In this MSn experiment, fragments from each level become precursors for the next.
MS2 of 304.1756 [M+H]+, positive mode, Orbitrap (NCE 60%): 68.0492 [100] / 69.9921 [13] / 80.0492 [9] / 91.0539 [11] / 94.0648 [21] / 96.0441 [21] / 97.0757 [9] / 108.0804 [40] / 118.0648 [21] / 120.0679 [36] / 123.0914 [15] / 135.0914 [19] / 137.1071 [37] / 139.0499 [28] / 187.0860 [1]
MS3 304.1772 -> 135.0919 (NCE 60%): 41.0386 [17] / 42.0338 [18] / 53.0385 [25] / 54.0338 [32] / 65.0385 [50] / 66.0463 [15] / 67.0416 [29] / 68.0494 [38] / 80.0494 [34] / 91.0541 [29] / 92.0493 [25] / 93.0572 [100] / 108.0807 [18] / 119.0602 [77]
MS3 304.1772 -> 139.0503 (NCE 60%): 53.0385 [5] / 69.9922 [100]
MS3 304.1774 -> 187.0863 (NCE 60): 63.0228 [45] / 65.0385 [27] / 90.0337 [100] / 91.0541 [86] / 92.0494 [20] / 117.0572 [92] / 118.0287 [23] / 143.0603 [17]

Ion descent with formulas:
C15H22N5O2+ -(C7H11N3O2)-> C8H11N2+
C15H22N5O2+ -(C9H15N3)-> C6H7N2O2+
Formula: C15H21N5O2
Smiles: Cc1nc(NC(=O)N(C)Cc2cnc(C(C)C)nc2)oc1C
